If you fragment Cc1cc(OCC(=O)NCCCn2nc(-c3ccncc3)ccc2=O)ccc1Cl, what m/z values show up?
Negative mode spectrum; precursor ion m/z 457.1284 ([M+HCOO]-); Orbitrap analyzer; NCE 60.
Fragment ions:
high | 44.9977
mid | 141.0107 172.0511
